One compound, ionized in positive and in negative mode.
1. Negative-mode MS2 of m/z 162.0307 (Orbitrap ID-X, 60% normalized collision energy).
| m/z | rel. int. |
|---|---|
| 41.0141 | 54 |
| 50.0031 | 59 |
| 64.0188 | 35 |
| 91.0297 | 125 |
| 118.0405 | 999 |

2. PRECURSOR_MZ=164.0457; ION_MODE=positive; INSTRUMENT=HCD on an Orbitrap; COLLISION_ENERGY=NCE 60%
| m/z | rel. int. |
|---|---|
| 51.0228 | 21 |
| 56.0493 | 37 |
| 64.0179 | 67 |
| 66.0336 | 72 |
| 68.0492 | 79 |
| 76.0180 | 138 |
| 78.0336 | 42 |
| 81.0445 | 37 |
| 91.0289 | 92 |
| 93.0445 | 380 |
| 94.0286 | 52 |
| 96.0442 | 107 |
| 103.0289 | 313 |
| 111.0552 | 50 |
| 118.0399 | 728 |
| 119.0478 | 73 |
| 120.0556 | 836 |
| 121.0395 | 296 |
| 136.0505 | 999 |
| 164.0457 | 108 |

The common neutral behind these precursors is 163.0380 from 162.0307 as [M-H]-; 163.0384 from 164.0457 as [M+H]+.
FORMULA: C7H5N3O2
FRAGMENTS: from the [M+H]+ precursor, 136.0505 C6H6N3O+, 120.0556 C6H6N3+, 119.0478 C6H5N3+, 118.0399 C6H4N3+, 103.0289 C6H3N2+
NAME: 3H-IMIDAZO[4,5-B]PYRIDINE-6-CARBOXYLIC ACID
SMILES: O=C(O)c1cnc2nc[nH]c2c1
